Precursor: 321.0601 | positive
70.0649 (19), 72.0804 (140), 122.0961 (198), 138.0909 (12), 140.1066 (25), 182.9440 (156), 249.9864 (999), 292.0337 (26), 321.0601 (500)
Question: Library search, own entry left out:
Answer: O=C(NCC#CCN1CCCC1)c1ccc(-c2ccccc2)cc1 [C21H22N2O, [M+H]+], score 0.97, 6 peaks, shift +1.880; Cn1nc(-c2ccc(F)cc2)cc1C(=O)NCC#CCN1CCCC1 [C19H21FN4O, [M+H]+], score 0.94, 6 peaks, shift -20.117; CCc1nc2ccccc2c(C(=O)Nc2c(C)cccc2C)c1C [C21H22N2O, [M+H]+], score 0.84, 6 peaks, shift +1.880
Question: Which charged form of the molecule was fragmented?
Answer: [M+H]+
Question: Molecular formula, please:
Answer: C15H17BrN2O
Question: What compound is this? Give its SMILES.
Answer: O=C(NCC#CCN1CCCC1)c1ccc(Br)cc1
Question: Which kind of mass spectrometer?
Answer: Orbitrap ID-X
Question: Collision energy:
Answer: NCE 20
